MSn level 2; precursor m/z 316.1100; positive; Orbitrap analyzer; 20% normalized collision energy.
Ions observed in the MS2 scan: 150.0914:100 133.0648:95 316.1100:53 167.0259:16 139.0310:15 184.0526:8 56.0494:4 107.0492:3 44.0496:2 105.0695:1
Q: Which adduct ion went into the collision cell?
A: [M+H]+
Q: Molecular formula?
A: C18H18ClNO2
Q: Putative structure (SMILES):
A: O=C(CCc1cccc(Cl)c1)NCC1COc2ccccc21
